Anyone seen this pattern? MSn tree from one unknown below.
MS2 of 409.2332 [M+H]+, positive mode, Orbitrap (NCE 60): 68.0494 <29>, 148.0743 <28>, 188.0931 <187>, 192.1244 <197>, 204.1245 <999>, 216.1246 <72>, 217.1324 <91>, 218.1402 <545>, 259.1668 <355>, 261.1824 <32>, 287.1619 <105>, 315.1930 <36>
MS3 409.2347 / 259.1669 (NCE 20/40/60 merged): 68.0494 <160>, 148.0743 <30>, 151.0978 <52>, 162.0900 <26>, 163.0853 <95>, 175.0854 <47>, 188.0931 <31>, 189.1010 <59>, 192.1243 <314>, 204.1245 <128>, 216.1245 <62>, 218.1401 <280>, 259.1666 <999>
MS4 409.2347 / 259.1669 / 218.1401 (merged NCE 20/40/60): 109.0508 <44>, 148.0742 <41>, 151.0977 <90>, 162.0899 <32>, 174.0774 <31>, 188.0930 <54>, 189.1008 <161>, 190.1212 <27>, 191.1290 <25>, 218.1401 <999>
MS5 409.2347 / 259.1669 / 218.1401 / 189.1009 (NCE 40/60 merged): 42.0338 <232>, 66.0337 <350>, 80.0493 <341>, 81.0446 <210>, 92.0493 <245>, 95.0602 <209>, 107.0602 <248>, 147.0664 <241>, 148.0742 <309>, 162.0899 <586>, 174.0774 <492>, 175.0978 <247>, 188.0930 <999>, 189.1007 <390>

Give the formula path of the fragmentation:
C22H29N6O2+, minus C9H10O2 gives C13H19N6+, minus C2H3N gives C11H16N5+, minus C2H5 gives C9H11N5+
1. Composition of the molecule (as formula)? C22H28N6O2
2. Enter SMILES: CCCc1cc(N2CCN(C(=O)C(C)Oc3ccccc3)CC2)nc2nnc(C)n12
3. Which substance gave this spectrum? 1-(4-{3-METHYL-5-PROPYL-[1,2,4]TRIAZOLO[4,3-A]PYRIMIDIN-7-YL}PIPERAZIN-1-YL)-2-PHENOXYPROPAN-1-ONE
